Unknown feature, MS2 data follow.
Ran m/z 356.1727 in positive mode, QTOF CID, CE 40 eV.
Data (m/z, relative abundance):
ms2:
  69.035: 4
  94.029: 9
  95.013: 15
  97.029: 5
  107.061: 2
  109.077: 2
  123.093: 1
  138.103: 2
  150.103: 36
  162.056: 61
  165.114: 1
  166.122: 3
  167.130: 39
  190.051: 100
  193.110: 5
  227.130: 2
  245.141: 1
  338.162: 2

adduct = [M+H]+
neutral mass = 355.1644
precursor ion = C18H22N5O3+
fragments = 190.051 C10H8NO3+; 167.130 C8H15N4+; 162.056 C9H8NO2+
formula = C18H21N5O3
rdbe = 11
groups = amide, furan, pyrimidine
smiles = Cc1cc(CNC(=O)Cc2nc(-c3ccco3)oc2C)nc(N(C)C)n1
name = N-{[2-(dimethylamino)-6-methylpyrimidin-4-yl]methyl}-2-[2-(furan-2-yl)-5-methyl-1,3-oxazol-4-yl]acetamide
